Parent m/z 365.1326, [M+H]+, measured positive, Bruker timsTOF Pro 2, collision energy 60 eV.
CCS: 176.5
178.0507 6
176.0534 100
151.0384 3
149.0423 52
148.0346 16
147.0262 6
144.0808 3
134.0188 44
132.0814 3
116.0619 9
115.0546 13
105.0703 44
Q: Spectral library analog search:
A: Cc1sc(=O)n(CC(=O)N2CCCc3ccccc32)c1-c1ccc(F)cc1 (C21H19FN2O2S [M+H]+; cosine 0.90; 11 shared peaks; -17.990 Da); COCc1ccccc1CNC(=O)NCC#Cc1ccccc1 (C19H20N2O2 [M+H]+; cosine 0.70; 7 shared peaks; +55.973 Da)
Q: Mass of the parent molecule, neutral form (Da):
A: 364.1245
Q: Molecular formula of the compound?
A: C21H20N2O2S
Q: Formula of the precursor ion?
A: C21H21N2O2S+
Q: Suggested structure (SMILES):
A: c1cccc2c1N(C(=O)Cn1c(-c3ccc(C)cc3)csc1=O)CCC2
